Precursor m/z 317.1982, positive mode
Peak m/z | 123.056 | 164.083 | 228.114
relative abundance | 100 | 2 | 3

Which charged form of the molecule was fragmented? [M+H]+. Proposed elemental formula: C17H24N4O2. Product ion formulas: 123.056 C6H7N2O+. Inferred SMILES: Cc1ccc(C(CNC(=O)c2nn(C)cc2C)N2CCCC2)o1. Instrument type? Bruker timsTOF Pro 2. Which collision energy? 40 eV. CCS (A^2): 178.5.
